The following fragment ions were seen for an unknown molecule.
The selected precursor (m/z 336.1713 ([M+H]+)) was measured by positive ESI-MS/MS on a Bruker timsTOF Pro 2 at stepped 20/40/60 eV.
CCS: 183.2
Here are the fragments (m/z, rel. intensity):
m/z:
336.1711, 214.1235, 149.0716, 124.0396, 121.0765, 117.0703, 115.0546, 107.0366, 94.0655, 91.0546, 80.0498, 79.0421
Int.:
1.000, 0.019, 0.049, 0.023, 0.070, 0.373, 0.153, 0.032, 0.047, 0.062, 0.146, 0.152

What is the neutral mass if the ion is [M+H]+? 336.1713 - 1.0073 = 335.1640 Da.
Tolerance 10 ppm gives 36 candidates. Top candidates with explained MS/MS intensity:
C17H22FN3O3 -1.5 ppm, 100%
C20H21N3O2 +1.9 ppm, 100%
C15H22ClN7 +4.5 ppm, 95%
C13H18FN9O +6.5 ppm, 98%
C17H25N3O2S -8.1 ppm, 100%
Result: C20H21N3O2 (+1.9 ppm, RDBE 12). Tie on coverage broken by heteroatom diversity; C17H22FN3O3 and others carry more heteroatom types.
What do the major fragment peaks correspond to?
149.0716 C8H9N2O+, loss of C12H13NO
121.0765 C7H9N2+, loss of C13H13NO2
117.0703 C9H9+, loss of C11H13N3O2
115.0546 C9H7+, loss of C11H15N3O2
107.0366 C6H5NO+, loss of C14H17N2O
94.0655 C6H8N+, loss of C14H14N2O2
91.0546 C7H7+, loss of C13H15N3O2
80.0498 C5H6N+, loss of C15H16N2O2
79.0421 C5H5N+, loss of C15H17N2O2
Substructures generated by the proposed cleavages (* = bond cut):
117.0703 *C1(c2ccccc2)CC1
115.0546 *C1(c2ccccc2)CC1
107.0366 *C(=O)c1ccncc1
80.0498 *c1ccncc1
ID: O=C(c1ccncc1)N1CCN(C(=O)C2(c3ccccc3)CC2)CC1  FORMULA: C20H21N3O2
